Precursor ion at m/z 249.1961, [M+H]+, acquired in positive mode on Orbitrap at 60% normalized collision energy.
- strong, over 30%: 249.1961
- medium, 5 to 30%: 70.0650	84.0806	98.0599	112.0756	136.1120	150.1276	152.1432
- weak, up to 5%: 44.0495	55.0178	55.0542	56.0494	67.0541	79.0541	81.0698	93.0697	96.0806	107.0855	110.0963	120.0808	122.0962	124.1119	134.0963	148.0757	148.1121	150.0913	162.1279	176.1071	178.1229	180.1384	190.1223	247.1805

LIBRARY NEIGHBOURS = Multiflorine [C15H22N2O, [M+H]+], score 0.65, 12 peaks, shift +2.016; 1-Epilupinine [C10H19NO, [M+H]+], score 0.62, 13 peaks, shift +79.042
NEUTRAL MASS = 248.1889
FORMULA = C15H24N2O
FRAGMENTS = 152.1432 C10H18N+, 150.1276 C10H16N+, 84.0806 C5H10N+
CLASS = Matrine alkaloids
SMILES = O=C1CCCC2C3CCCN4CCCC(CN12)C34
NAME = Sophoridine
MAIN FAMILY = Fabaceae
